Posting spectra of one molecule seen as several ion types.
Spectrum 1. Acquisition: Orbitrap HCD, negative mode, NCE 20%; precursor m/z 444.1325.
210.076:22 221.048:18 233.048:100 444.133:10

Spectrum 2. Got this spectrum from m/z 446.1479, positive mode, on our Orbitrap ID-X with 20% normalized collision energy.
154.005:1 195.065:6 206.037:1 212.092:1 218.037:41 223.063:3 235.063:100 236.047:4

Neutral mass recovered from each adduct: 445.1398 from 444.1325 as [M-H]-, 445.1406 from 446.1479 as [M+H]+.
FORMULA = C22H24ClN3O5
FRAGMENTS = from the [M+H]+ precursor, 235.063 C12H12ClN2O+; 223.063 C11H12ClN2O+; 218.037 C12H9ClNO+; 195.065 C10H11O4+
CLASS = Organoheterocyclic compounds / Piperidines
SMILES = O(C)c1cc(C(=O)N2CCC3(CC2)NC(=O)c2ccc(Cl)cc2N3)cc(OC)c1OC
NAME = 7'-CHLORO-1-(3,4,5-TRIMETHOXYBENZOYL)-3',4'-DIHYDRO-1'H-SPIRO[PIPERIDINE-4,2'-QUINAZOLIN]-4'-ONE
